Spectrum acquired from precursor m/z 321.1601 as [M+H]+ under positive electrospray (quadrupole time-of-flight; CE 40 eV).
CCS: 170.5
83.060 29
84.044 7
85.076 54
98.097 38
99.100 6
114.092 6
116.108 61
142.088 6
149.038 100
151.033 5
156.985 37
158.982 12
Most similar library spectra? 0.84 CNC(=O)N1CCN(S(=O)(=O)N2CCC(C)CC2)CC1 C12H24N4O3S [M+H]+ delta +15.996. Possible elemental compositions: C13H25F4O2P (0.0 ppm), C17H24ClF3 (+3.0 ppm), C12H24N4O4S (+3.1 ppm), C18H25O3P (-4.1 ppm), C12H24F4N2OS (-5.4 ppm); 35 CHNOPSFCl formulas within 10 ppm. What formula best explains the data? C12H24N4O4S. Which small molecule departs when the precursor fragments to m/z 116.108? C6H11N3O3S. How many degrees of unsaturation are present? 3. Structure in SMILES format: CNC(=O)N1CCN(S(=O)(=O)N2CC(C)OC(C)C2)CC1.
